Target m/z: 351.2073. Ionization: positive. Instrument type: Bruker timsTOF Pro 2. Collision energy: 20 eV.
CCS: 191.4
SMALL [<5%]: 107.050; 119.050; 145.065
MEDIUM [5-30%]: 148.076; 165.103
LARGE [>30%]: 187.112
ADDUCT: [M+H]+
FORMULA: C22H26N2O2
SMILES: O=C(NCCNC1CC2(CCCC2)Oc2ccccc21)c1ccccc1
